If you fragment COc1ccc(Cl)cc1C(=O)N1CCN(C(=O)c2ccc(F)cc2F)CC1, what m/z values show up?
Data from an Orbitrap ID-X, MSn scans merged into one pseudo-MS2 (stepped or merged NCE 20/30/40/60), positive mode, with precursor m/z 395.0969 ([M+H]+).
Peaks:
63.023 (25), 75.023 (14), 77.039 (3), 81.033 (6), 93.033 (2), 94.041 (3), 95.049 (5), 97.992 (5), 111.000 (3), 113.015 (4), 125.987 (39), 129.010 (15), 139.006 (14), 141.014 (7), 153.982 (3), 169.005 (100), 171.992 (5)
